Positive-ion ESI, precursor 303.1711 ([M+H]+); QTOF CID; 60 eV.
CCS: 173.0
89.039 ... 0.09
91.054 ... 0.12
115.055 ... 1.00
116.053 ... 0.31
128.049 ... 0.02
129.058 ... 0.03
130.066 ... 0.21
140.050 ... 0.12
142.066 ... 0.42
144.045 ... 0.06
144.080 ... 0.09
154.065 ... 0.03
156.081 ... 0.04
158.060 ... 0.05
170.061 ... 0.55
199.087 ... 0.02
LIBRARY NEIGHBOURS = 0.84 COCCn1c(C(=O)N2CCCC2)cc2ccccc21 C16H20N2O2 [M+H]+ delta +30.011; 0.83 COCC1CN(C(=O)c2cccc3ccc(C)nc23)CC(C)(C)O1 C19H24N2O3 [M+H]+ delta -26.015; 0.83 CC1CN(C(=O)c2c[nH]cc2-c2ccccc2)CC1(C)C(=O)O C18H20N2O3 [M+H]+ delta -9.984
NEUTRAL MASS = 302.1630
FORMULA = C17H22N2O3
PRECURSOR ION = C17H23N2O3+
FRAGMENTS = 170.061 C11H8NO+; 142.066 C10H8N+; 115.055 C9H7+
SMILES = CCOC1CN(C(=O)c2cc3ccccc3n2CCOC)C1
NAME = 2-(3-ethoxyazetidine-1-carbonyl)-1-(2-methoxyethyl)-1H-indole
